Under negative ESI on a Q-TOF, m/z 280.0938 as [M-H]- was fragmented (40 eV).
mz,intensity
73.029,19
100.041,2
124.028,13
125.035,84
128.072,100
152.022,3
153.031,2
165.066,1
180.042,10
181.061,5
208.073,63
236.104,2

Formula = C12H15N3O5
Name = 2-[N-cyclopropyl-1-(3-methyl-2,4-dioxo-1,2,3,4-tetrahydropyrimidin-5-yl)formamido]propanoic acid
Smiles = c1(=O)[nH]cc(C(=O)N(C2CC2)C(C)C(=O)O)c(=O)n1C
